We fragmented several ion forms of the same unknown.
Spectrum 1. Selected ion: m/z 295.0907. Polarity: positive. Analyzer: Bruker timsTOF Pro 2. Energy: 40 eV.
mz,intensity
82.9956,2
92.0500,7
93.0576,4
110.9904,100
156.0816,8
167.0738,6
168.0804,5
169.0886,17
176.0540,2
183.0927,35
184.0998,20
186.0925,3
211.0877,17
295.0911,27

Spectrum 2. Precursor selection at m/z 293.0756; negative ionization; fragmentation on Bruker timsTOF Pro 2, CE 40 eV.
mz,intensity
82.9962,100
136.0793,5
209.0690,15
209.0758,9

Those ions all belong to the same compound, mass 294.0834 from 295.0907 as [M+H]+; 294.0829 from 293.0756 as [M-H]-.
formula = C17H14N2OS
fragments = from the [M+H]+ precursor, 211.0877 C13H11N2O+, 184.0998 C12H12N2+, 183.0927 C12H11N2+, 169.0886 C12H11N+, 110.9904 C5H3OS+
smiles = O=C(Nc1ccc(Cc2ccncc2)cc1)c1cccs1
name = N-{4-[(pyridin-4-yl)methyl]phenyl}thiophene-2-carboxamide
